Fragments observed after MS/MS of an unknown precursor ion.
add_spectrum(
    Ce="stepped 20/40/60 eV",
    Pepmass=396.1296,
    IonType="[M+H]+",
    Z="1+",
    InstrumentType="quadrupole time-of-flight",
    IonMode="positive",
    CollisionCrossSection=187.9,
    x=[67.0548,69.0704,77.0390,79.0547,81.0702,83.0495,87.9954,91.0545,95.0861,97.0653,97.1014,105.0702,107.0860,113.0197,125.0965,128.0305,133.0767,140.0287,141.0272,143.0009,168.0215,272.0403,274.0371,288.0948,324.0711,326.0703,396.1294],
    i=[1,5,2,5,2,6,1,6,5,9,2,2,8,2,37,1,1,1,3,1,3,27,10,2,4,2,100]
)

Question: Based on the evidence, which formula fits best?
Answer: C19H20ClF2N3O2
Question: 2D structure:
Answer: Clc1c(N(C)C2C3CCOC3C2(C)C)cnn(-c2ccc(F)cc2F)c1=O
